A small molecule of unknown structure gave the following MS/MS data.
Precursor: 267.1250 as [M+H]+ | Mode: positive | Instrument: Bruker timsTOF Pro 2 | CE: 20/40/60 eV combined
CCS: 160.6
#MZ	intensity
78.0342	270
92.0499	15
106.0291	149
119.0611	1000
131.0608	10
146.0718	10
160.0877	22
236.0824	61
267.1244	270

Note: [M+H]+ assumed; M = 267.1250 - 1.0073 = 266.1177 Da.
Mass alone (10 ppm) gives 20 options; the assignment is C15H14N4O, error +3.6 ppm, RDBE 11.
Can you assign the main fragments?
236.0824 C14H10N3O+, loss of methylamine (CH5N)
119.0611 C7H7N2+, loss of C8H8N2O
106.0291 C6H4NO+, loss of C9H11N3
78.0342 C5H4N+, loss of C10H11N3O
Likely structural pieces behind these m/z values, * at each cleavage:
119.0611 *c1nc2ccccc2n1*
106.0291 *C(=O)c1cccnc1
78.0342 *c1cccnc1
Conclusion: N-methyl-N-(1-methyl-1H-1,3-benzodiazol-2-yl)pyridine-3-carboxamide, C15H14N4O, CN(C(=O)c1cccnc1)c1nc2ccccc2n1C.
